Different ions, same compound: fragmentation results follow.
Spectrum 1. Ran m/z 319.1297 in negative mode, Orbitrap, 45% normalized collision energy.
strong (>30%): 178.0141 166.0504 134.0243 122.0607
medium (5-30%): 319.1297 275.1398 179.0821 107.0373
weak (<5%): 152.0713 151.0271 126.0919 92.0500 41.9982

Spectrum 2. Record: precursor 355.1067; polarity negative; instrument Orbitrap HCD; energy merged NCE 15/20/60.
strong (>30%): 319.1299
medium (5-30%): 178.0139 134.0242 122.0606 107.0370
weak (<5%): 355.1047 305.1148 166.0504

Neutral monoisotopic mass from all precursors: 320.1370 from 319.1297 as [M-H]-; 320.1373 from 355.1067 as [M+Cl]-.
What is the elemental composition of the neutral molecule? C16H20N2O5
Which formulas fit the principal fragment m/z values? from the [M+Cl]- precursor, 319.1299 C16H19N2O5-; 178.0139 C8H4NO4-; 166.0504 C8H8NO3-; 134.0242 C7H4NO2-; 122.0606 C7H8NO-
Structure, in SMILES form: COc1cc(NC(=O)CN2CCCCCC2=O)ccc1C(=O)O
